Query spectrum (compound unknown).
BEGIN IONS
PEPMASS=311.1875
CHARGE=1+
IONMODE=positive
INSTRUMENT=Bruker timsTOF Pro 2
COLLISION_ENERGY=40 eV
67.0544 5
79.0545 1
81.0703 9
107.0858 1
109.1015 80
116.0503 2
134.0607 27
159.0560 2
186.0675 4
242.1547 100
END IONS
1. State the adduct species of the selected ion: [M+H]+
2. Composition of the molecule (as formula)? C18H22N4O
3. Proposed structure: O=C(NCC12CCC(CC1)C2)c1ccccc1Cn1cncn1
